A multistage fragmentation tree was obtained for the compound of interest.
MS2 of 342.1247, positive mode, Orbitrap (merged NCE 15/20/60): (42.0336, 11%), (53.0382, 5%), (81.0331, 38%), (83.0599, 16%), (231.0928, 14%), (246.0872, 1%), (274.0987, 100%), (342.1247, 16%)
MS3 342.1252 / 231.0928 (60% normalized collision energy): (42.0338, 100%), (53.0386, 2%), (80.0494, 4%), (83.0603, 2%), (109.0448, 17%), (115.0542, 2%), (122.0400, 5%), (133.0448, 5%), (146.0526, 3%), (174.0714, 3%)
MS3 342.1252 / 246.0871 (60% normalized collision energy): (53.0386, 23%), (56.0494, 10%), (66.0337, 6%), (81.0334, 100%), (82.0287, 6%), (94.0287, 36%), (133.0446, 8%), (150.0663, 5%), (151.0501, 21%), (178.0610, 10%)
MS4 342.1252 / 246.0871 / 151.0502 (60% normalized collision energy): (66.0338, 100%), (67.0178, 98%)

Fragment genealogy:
C18H17FN3O3+, minus C5H5NO2 gives C13H12FN2O+
C18H17FN3O3+, minus C6H5F gives C12H12N3O3+, minus C5H5NO gives C7H7N2O2+
Question: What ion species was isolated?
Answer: [M+H]+
Question: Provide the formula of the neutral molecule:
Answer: C18H16FN3O3
Question: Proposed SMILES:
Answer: CN1C(=O)NC(c2ccc(F)cc2)C2=C1CN(Cc1ccco1)C2=O
